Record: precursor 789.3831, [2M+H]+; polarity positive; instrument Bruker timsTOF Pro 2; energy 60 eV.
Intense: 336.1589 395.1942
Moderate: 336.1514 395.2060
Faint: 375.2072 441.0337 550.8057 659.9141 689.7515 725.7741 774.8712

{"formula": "C21H25F3N2O2"}
